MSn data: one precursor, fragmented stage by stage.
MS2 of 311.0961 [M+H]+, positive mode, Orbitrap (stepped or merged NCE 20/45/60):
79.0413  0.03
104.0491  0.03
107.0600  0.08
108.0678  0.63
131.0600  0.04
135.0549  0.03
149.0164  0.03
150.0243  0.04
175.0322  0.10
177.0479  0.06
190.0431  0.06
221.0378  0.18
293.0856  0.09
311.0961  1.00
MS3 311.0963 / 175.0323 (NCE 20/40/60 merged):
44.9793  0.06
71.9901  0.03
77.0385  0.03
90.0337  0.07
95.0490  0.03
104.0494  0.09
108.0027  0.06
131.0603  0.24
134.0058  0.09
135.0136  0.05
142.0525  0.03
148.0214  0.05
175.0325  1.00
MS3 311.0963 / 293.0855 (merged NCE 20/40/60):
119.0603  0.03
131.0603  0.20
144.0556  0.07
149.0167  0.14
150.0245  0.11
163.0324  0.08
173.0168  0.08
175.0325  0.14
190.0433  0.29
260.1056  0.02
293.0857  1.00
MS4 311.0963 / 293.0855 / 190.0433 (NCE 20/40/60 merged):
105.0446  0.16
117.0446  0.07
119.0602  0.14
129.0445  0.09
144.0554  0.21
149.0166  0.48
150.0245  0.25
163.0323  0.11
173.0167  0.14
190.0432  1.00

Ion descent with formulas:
C16H15N4OS+, minus C7H8N2O gives C9H7N2S+
C16H15N4OS+, minus H2O gives C16H13N4S+, minus C7H5N gives C9H8N3S+
Question: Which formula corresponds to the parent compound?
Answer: C16H14N4OS
Question: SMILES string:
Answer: c1cnccc1CNC(=O)c1csc(Nc2ccccc2)n1
